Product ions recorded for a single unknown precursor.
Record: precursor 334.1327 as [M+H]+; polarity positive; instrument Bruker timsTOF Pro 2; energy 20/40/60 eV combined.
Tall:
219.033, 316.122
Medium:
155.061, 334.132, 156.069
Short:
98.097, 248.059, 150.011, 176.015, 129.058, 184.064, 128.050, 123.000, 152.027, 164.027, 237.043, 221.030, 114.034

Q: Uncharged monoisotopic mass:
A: 333.1244
Q: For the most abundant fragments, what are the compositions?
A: 316.122 C17H19ClN3O+, 219.033 C11H8ClN2O+, 155.061 C10H7N2+
Q: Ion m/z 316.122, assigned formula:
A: C17H19ClN3O+
Q: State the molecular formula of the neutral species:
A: C17H20ClN3O2
Q: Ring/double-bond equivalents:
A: 9
Q: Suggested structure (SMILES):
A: Cc1cc(C(=O)N2CCCC2(C)CO)nn1-c1ccccc1Cl
